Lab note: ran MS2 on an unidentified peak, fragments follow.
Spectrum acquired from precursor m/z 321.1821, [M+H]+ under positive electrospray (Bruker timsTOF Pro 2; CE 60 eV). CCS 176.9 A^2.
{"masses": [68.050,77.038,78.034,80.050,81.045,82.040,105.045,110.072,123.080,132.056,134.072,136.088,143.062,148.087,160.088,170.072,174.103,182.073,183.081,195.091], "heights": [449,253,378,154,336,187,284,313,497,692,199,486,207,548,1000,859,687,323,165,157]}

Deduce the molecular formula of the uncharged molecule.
C18H20N6
What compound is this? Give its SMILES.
N#Cc1ccncc1N1CC(c2nc(C3CC3)n[nH]2)C(C2CC2)C1
